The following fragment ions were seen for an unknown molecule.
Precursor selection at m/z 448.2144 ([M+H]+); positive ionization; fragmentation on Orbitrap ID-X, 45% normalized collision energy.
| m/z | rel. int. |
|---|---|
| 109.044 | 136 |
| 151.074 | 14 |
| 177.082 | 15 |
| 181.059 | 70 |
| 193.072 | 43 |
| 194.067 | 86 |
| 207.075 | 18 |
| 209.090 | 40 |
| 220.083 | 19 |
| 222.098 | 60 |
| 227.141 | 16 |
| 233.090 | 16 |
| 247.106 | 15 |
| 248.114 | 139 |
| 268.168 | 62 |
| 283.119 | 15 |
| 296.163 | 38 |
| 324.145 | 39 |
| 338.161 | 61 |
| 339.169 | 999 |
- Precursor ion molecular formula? C25H27FN5O2+
- Annotate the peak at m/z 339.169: C18H21N5O2+
- What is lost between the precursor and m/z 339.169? C7H6F
- Structurally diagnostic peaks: 109.044 = fluorobenzyl
- Proposed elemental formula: C25H26FN5O2
- Functional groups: benzene ring; piperidine; imidazole; pyrimidine; aryl fluoride
- Give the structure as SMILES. Cn1c(=O)[nH]c(=O)c2c1nc(N1CCC(Cc3ccccc3)CC1)n2Cc1ccccc1F
